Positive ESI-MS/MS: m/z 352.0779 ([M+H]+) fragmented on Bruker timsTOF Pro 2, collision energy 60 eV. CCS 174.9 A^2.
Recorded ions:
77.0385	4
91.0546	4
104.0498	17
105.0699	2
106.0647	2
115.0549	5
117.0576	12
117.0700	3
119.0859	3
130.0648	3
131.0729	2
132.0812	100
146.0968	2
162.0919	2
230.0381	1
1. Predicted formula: C17H18ClNO3S
2. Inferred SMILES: COc1ccc(Cl)cc1S(=O)(=O)N1c2ccccc2CCC1C
